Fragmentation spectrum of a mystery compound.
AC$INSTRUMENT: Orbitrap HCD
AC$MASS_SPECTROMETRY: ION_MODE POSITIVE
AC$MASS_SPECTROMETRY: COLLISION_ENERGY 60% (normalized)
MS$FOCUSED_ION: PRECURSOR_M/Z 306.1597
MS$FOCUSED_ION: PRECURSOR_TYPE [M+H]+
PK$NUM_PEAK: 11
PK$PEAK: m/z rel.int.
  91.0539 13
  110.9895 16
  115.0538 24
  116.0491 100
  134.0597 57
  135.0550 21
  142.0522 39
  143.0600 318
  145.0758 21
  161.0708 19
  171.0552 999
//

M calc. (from [M+H]+): 306.1597 - 1.0073 = 305.1524 Da
Got 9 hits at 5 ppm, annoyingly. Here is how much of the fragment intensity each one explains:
C19H19N3O -1.3 ppm, 99%
C11H21ClFN7 -2.2 ppm, 66%
C12H16FN9 +3.8 ppm, 32%
Best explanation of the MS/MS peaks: C19H19N3O (-1.3 ppm, RDBE 12).
Taking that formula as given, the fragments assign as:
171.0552 C10H7N2O+, loss of C9H13N
143.0600 C9H7N2+, loss of C10H13NO
142.0522 C9H6N2+, loss of C10H14NO
134.0597 C8H8NO+, loss of C11H12N2
116.0491 C8H6N+, loss of C11H14N2O
Observed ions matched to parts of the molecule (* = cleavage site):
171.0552 *C(=O)c1ccc(-n2cccn2)cc1
143.0600 *c1ccc(-n2cccn2)cc1
142.0522 *c1ccc(-n2cccn2)cc1
134.0597 *C(=O)Nc1c(*)cccc1C
Pretty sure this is c1cc(C(=O)Nc2c(C)cccc2CC)ccc1-n1cccn1 - formula checks out as C19H19N3O.
Alternative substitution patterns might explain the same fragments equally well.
